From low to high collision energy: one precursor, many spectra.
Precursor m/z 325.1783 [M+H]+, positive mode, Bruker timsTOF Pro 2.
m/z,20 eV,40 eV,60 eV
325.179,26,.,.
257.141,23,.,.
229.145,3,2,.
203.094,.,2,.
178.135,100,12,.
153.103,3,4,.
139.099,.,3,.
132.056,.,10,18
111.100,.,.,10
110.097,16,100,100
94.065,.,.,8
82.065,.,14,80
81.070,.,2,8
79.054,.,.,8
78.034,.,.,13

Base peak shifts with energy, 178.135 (C10H16N3+) first, then 110.097 (C7H12N+) at the top of the ramp.
1. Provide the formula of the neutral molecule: C17H20N6O
2. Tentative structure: c1cncc(-c2noc(CN3CCCCC3Cn3cccn3)n2)c1
3. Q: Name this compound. 3-[5-({2-[(1H-pyrazol-1-yl)methyl]piperidin-1-yl}methyl)-1,2,4-oxadiazol-3-yl]pyridine
